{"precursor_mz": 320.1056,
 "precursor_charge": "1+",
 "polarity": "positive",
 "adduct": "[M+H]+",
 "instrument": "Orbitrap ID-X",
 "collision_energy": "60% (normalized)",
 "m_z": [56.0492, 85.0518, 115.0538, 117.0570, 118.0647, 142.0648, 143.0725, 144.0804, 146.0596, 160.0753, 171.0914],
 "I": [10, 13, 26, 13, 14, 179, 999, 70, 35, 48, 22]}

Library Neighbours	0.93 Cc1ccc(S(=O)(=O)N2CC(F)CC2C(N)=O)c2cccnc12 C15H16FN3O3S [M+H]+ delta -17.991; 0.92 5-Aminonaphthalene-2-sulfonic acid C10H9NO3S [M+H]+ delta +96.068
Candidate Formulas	C9H20Cl2FN5O2 (+1.6 ppm), C15H17N3O3S (-2.3 ppm), C17H18ClNO3 (+2.5 ppm); 29 CHNOPSFCl formulas within 5 ppm
Formula	C15H17N3O3S
Smiles	Cc1ccc(S(=O)(=O)N(C)C2CCNC2=O)c2cccnc12
